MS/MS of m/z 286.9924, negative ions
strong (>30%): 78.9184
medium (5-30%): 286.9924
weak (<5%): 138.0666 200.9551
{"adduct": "[M-H]-", "formula": "C11H13BrO4", "precursor_ion": "C11H12BrO4-", "diagnostic_ions": "78.9184 = bromide", "groups": "carboxylic acid; methoxy; benzene ring; aryl bromide", "name": "3-bromo-5-methoxy-4-propoxybenzoic acid", "smiles": "CCCOc1c(Br)cc(C(=O)O)cc1OC", "instrument": "Orbitrap ID-X", "collision_energy": "merged NCE 20/30/60"}
